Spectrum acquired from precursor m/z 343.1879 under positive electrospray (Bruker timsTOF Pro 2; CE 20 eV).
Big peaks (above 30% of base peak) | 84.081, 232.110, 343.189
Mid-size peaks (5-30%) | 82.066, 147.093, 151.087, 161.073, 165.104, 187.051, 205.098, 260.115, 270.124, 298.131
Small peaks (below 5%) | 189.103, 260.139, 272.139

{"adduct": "[M+H]+", "neutral_mass": "342.1804", "precursor_ion": "C17H23N6O2+", "fragments": "298.131 C15H16N5O2+; 260.115 C12H14N5O2+; 165.104 C9H13N2O+; 161.073 C9H9N2O+; 151.087 C8H11N2O+; 147.093 C9H11N2+; 84.081 C5H10N+; 82.066 C5H8N+", "neutral_losses": "C2H7N (dimethylamine or ethylamine) to 298.131", "diagnostic_ions": "84.081 = tetrahydropyridinium (piperidine type)", "formula": "C17H22N6O2", "rdbe": "10", "groups": "amide; secondary amine; benzene ring; piperidine", "smiles": "C1CNCCC1n1cc(C(=O)Nc2ccc(C(=O)NCC)cc2)nn1", "name": "N-[4-(ethylcarbamoyl)phenyl]-1-(piperidin-4-yl)-1H-1,2,3-triazole-4-carboxamide"}
